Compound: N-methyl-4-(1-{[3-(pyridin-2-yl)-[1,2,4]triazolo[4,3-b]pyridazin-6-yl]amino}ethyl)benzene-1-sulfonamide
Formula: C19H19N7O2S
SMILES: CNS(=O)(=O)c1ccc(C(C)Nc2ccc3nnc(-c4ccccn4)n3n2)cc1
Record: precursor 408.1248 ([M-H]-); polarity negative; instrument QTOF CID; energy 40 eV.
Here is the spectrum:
196.0626 100 C10H6N5-
315.1003 26
170.0280 20 C7H8NO2S-
141.0454 8
89.0150 5
93.9967 5 CH4NO2S-
168.0569 5
211.0561 3
CCS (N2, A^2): 188.1
